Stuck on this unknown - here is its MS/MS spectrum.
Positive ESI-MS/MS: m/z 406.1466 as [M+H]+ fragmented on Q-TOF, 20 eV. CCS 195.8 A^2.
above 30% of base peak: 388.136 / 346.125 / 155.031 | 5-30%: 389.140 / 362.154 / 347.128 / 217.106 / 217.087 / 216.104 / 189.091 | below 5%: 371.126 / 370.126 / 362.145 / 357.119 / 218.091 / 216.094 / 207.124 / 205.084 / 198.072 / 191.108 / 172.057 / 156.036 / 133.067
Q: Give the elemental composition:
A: C21H21F2NO5
Q: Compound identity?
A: 2-[2-(2,5-difluoro-4-methylbenzoyl)-6,7-dimethoxy-1,2,3,4-tetrahydroisoquinolin-1-yl]acetic acid
Q: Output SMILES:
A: COc1cc2c(cc1OC)C(CC(=O)O)N(C(=O)c1cc(F)c(C)cc1F)CC2
